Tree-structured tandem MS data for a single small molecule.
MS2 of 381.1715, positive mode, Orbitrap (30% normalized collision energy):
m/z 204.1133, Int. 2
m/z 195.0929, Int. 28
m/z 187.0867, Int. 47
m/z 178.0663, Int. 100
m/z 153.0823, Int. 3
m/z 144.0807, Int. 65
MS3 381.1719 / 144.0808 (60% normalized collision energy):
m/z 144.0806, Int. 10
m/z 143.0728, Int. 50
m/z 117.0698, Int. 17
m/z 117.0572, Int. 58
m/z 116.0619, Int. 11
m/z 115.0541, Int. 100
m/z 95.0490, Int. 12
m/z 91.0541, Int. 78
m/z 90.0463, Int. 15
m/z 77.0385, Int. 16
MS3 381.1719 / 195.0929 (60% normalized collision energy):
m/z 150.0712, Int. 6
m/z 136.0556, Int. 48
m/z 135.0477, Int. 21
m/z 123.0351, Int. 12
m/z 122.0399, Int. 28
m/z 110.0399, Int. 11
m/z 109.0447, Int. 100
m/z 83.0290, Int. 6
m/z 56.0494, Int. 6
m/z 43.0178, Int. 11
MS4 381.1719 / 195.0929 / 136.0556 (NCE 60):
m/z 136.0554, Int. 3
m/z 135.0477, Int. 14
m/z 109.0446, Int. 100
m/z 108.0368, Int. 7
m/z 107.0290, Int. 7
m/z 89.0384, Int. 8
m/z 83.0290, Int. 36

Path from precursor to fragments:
C21H22FN4O2+, minus C11H12FN3O2 gives C10H10N+
C21H22FN4O2+, minus C11H10N2O gives C10H12FN2O+, minus C2H5NO gives C8H7FN+
1. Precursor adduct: [M+H]+
2. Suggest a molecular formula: C21H21FN4O2
3. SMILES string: c1(N2CC(NC(=O)NCCc3c[nH]c4ccccc34)CC2=O)ccc(F)cc1
